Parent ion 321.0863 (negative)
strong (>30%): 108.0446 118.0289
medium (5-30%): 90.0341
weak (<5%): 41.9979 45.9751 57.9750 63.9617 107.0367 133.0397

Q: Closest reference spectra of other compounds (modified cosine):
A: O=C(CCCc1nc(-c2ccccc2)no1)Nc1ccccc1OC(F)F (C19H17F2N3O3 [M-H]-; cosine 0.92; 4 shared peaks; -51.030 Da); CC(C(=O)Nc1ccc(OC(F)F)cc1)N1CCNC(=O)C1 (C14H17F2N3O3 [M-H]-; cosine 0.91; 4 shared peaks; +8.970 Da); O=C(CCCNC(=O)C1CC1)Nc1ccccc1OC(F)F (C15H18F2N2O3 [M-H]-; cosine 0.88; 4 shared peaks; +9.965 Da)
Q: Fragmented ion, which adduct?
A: [M-H]-
Q: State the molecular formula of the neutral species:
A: C16H16F2N2OS
Q: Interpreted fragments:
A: 118.0289 C7H4NO-; 108.0446 C6H6NO-; 90.0341 C6H4N-; 57.9750 CNS-
Q: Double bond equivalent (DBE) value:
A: 9
Q: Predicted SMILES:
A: FC(F)Oc1ccccc1NC(=S)NCCc1ccccc1
Q: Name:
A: 1-(2-Difluoromethoxy-phenyl)-3-phenethyl-thiourea
Q: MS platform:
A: Orbitrap ID-X
Q: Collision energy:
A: 60% (normalized)
